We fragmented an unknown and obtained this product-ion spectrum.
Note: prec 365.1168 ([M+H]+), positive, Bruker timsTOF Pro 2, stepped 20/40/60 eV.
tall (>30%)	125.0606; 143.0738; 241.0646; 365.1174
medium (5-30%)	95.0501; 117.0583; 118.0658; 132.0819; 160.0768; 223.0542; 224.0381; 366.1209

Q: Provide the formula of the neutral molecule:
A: C17H20N2O5S
Q: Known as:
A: N-[1-(furan-2-yl)-2-methoxyethyl]-2-oxo-2,3,4,5-tetrahydro-1H-1-benzazepine-7-sulfonamide
Q: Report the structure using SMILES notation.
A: COCC(NS(=O)(=O)c1ccc2c(c1)CCCC(=O)N2)c1ccco1
